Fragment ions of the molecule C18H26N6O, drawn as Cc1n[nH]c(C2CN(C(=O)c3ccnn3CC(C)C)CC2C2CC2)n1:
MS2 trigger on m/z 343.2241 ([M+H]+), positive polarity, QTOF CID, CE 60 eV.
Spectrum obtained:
[81.0460, 3]
[84.0568, 3]
[95.0249, 100]
[97.0406, 4]
[106.0660, 4]
[110.0722, 6]
[110.0969, 3]
[122.0721, 9]
[133.0770, 4]
[134.0724, 5]
[148.0875, 3]
[150.1031, 2]
[160.0876, 2]
[162.1032, 2]
[164.1188, 17]
[193.1453, 3]
CCS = 181.9
